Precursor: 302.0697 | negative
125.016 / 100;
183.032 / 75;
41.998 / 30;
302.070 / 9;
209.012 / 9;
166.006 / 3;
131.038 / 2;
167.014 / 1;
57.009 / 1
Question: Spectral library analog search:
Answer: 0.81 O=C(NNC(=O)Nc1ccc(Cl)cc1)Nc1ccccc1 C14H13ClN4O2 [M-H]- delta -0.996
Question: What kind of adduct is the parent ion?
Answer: [M-H]-
Question: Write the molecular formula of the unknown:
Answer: C15H14ClN3O2
Question: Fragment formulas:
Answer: 209.012 C9H6ClN2O2-; 183.032 C8H8ClN2O-; 166.006 C8H5ClNO-; 125.016 C7H6Cl-; 41.998 CNO-
Question: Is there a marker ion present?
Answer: 41.998 = cyanate
Question: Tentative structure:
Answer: O=C(Cc1ccccc1Cl)NNC(=O)Nc1ccccc1
Question: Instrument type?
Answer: Orbitrap ID-X, MSn scans merged into one pseudo-MS2
Question: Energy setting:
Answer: stepped or merged NCE 15/20/40/60
